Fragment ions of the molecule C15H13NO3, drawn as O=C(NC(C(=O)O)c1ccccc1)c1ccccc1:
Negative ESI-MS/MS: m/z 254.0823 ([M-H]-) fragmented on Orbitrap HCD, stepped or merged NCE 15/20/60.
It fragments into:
m=121.029 h=7 | m=210.091 h=100 C14H12NO- | m=224.071 h=10
